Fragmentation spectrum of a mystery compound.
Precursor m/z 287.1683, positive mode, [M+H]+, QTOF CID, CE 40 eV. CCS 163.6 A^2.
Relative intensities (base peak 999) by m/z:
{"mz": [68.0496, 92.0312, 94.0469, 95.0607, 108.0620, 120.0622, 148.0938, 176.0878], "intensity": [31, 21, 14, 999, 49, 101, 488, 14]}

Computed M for [M+H]+: 287.1683 - 1.0073 = 286.1610
My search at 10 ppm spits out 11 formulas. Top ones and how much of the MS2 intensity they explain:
C15H24ClFN2 -0.6 ppm, 60%
C13H20F2N4O +1.8 ppm, 99%
C15H26O3S +2.6 ppm, 40%
C16H19FN4 +5.8 ppm, 61%
C13H23FN4S -6.0 ppm, 60%
Evidence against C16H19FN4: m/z 148.0938 is matched only by C7H12F2N+ from C13H20F2N4O.
C13H20F2N4O accounts for the largest share of fragment intensity and is selected (+1.8 ppm, RDBE 5).
Assigned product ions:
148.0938 C7H12F2N+, loss of C6H9N3O
120.0622 C5H8F2N+, loss of C8H13N3O
108.0620 C4H8F2N+, loss of C9H13N3O
95.0607 C5H7N2+, loss of C8H14F2N2O
68.0496 C4H6N+, loss of C9H15F2N3O
Match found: C13H20F2N4O / C1CC(C(=O)NCc2cn(C)cn2)CN(CC(F)F)C1
